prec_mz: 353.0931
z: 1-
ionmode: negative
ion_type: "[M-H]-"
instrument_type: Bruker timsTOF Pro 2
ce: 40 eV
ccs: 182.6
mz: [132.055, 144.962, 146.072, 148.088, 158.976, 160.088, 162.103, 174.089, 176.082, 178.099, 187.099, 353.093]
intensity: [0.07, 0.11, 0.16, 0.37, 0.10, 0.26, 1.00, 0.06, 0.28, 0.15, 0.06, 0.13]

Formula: C16H20Cl2N4O
Smiles: Cc1nnc(C2CC(O)C(CNCc3ccc(Cl)cc3Cl)C2)[nH]1
